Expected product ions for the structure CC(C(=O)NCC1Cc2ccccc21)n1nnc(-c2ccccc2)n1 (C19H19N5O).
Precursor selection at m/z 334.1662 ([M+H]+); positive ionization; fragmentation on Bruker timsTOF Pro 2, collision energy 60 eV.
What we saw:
**+++ (over 30%)** 91.0552 115.0549 117.0707
**++ (5 to 30%)** 104.0504 127.0547 128.0628
**+ (up to 5%)** 77.0396 103.0550 105.0707 130.0676 144.0817 145.0883
